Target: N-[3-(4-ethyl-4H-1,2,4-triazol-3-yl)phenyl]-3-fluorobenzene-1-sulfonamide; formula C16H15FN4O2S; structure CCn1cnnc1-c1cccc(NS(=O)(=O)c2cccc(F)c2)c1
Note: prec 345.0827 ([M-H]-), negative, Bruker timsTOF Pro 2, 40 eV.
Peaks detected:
Strong [over 30%]: [187.099 / 253.090 / 281.121 / 345.084]
Medium [5 to 30%]: [111.025 / 158.060 / 158.992 / 159.070 / 186.091 / 211.068 / 251.075 / 275.030]
Weak [up to 5%]: [95.030 / 117.045 / 185.083 / 209.052 / 223.069 / 224.075 / 279.105]
